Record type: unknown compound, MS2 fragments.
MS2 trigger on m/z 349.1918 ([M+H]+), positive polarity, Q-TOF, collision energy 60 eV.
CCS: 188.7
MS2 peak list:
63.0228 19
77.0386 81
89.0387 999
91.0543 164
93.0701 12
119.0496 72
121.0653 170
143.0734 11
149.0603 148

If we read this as [M+H]+, the neutral should be 349.1918 - 1.0073 = 348.1845 Da.
Note: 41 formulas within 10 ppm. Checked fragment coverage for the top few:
C15H24N8S +0.2 ppm, 100%
C22H24N2O2 +2.1 ppm, 100%
C17H25ClN6 +4.6 ppm, 100%
Spectrum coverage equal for C22H24N2O2 and C15H24N8S. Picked C22H24N2O2, +2.1 ppm, RDBE 12.
Fragments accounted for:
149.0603 C9H9O2+, loss of C13H16N2
121.0653 C8H9O+, loss of C14H16N2O
119.0496 C8H7O+, loss of C14H18N2O
91.0543 C7H7+, loss of C15H18N2O2; benzyl/tropylium
89.0387 C7H5+, loss of C15H20N2O2
77.0386 C6H5+, loss of C16H20N2O2; phenyl
Substructure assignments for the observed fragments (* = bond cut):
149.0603 *C(=O)c1cccc(COC)c1
121.0653 *c1cccc(COC)c1
119.0496 *c1cccc(COC)c1
91.0543 *Cc1cccc(*)c1
Final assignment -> 2-{1-[3-(methoxymethyl)benzoyl]piperidin-4-yl}-1H-indole, C22H24N2O2, COCc1cccc(C(=O)N2CCC(c3cc4ccccc4[nH]3)CC2)c1
